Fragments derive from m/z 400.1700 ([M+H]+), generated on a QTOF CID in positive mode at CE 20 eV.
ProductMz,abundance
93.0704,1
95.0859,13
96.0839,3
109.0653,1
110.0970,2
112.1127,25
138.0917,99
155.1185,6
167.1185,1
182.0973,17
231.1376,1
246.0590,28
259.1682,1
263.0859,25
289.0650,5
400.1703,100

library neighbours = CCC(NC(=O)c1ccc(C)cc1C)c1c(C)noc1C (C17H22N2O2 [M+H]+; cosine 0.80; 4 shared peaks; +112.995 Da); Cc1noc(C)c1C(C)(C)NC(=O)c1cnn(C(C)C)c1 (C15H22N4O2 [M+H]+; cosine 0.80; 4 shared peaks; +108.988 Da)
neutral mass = 399.1617
formula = C21H25N3O3S
precursor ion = C21H26N3O3S+
fragments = 289.0650 C14H13N2O3S+; 246.0590 C13H12NO2S+; 155.1185 C8H15N2O+; 138.0917 C8H12NO+; 112.1127 C7H14N+; 95.0859 C7H11+
rdbe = 11
smiles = O=C(NCc1ccccc1NS(=O)(=O)c1ccccc1)N1CCCC12CCC2
